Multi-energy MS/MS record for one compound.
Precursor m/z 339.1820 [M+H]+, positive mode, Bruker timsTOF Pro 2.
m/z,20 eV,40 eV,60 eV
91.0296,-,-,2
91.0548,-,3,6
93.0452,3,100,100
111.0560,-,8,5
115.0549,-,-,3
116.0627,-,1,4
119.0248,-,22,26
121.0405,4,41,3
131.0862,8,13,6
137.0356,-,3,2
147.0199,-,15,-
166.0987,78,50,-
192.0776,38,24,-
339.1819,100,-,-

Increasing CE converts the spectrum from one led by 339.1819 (C19H23N4O2+) to one led by 93.0452 (C5H5N2+).
FORMULA: C19H22N4O2
SMILES: C(=O)(c1cc(NC(=O)NCc2ccc(C3CC3)cc2)ccn1)N(C)C
